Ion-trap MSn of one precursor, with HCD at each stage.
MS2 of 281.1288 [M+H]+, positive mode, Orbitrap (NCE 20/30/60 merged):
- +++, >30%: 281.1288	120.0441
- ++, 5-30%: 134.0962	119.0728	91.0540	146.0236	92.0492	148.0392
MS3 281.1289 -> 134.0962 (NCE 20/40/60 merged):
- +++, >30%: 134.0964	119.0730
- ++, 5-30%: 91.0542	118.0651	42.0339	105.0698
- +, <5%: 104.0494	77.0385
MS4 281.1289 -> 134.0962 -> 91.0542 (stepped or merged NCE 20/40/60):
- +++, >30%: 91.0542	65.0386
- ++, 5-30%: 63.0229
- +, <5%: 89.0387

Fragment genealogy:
C17H17N2O2+ -(C8H5NO2)-> C9H12N+ -(C2H5N)-> C7H7+
Neutral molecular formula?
C17H16N2O2
What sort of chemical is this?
1,4-benzodiazepines
Write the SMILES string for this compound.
CN1C(=O)c2ccccc2NC(=O)C1Cc1ccccc1
Chemical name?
cyclopeptine
